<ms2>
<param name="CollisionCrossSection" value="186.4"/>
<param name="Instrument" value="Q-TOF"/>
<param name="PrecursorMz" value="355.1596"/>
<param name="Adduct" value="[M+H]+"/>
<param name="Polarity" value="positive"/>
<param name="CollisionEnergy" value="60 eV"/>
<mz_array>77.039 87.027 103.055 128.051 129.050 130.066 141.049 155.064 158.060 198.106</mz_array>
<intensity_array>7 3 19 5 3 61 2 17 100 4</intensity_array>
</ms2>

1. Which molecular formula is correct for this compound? C19H22N4OS
2. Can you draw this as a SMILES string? Cc1sc(N2CCN(C(=O)c3c(C)[nH]c4ccccc34)CC2)nc1C
